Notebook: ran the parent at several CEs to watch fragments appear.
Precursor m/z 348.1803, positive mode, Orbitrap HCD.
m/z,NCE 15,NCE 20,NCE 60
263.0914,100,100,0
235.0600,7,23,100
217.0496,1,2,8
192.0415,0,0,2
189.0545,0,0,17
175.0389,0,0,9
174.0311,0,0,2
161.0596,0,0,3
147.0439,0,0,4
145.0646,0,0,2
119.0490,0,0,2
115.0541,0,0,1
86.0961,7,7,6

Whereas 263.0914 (C14H15O5+) is the most intense fragment under gentle conditions, 235.0600 (C12H11O5+) prevails under harsh ones.
Q: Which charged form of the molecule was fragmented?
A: [M+H]+
Q: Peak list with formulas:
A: 263.0914 C14H15O5+, 235.0600 C12H11O5+, 189.0545 C11H9O3+
Q: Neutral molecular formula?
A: C19H25NO5
Q: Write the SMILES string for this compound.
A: CCOC(=O)c1c(C)oc2c(CN3CCCCC3)cc(OC)c(O)c12
